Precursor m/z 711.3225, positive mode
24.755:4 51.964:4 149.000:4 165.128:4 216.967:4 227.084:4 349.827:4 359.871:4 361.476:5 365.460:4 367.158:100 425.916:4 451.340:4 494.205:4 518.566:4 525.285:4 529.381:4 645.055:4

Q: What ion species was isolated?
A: [2M+Na]+
Q: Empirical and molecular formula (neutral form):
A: C18H24N4OS
Q: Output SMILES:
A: c12cc(C(=O)NCCc3nnc4n3CCC4)sc1CCCCCC2
Q: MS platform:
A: Bruker timsTOF Pro 2
Q: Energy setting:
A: 60 eV
Q: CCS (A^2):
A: 266.5
